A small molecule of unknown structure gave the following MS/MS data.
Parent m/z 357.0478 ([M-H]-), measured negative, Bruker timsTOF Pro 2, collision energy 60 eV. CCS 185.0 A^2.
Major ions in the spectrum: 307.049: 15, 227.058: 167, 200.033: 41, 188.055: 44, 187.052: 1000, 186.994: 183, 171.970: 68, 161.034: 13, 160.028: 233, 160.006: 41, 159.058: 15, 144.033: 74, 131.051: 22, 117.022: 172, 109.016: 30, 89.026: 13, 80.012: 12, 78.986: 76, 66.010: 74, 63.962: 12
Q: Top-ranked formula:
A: C13H12F2N4O4S
Q: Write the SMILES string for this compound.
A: CS(=O)(=O)c1nnc(NC(=O)c2ccc(OC3CC3(F)F)cc2)[nH]1
